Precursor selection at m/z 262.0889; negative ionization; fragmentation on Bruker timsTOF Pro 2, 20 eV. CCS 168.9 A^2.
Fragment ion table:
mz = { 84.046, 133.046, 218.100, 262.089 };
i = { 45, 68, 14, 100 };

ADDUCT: [M-H]-
CANDIDATE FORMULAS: C6H16ClF2N5O2 (+0.4 ppm), C14H14FNO3 (+1.5 ppm), C12H16F3NS (+2.4 ppm), C7H17N7S2 (-9.5 ppm); 20 CHNOPSFCl formulas within 10 ppm
FORMULA: C14H14FNO3
NEUTRAL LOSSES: CO2 (carbon dioxide) to 218.100
RDBE: 8
GROUPS: carboxylic acid; amide; benzene ring; aryl fluoride
SMILES: O=C(O)C1CC1C(=O)NC1CCc2cc(F)ccc21
